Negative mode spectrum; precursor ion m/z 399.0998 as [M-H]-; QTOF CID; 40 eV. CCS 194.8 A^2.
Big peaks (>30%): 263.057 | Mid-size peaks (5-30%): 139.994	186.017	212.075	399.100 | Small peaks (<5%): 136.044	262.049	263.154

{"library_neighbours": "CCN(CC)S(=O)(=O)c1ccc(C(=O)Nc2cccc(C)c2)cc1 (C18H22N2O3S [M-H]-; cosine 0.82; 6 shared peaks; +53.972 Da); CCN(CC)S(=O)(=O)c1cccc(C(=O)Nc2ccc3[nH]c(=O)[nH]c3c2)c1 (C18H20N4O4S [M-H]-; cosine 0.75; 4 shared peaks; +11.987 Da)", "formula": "C18H19F3N2O3S", "fragments": "212.075 C10H14NO2S-, 186.017 C8H3F3NO-, 139.994 C6H4O2S-", "rdbe": "9", "groups": "amide; sulfonamide; benzene ring; trifluoromethyl", "smiles": "CCN(CC)S(=O)(=O)c1ccc(C(=O)Nc2cccc(C(F)(F)F)c2)cc1"}
